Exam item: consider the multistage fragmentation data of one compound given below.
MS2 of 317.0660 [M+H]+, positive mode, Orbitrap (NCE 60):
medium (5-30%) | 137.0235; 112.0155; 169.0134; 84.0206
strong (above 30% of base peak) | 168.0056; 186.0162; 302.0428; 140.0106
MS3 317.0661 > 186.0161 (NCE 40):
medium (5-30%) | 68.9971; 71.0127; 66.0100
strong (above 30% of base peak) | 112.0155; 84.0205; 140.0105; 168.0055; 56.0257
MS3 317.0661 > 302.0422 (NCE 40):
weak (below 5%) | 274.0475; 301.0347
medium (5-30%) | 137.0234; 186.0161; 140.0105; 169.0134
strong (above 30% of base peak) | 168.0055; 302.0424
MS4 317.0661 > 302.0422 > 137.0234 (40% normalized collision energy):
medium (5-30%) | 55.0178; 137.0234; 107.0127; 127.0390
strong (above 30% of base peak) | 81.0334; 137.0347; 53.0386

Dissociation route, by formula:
C16H13O7+ -(CH3)-> C15H10O7+
State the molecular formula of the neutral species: C16H12O7. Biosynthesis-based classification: Shikimates and Phenylpropanoids > Flavonoids. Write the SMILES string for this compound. COc1c(O)cc2oc(-c3ccc(O)c(O)c3)cc(=O)c2c1O. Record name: 6-Methoxyluteolin. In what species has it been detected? Salvia rosmarinus, Aloysia citrodora, Tanacetum parthenium, among others.
